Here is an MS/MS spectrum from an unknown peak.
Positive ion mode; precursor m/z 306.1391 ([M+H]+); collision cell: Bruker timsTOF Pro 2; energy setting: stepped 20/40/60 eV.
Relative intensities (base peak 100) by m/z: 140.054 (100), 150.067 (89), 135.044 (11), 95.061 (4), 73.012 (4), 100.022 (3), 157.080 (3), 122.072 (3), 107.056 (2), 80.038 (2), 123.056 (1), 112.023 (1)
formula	C14H19N5OS
name	1-(2-ethylpyrimidin-5-yl)-3-[2-(5-methyl-1,3-thiazol-2-yl)propan-2-yl]urea
smiles	CCc1ncc(NC(=O)NC(C)(C)c2ncc(C)s2)cn1
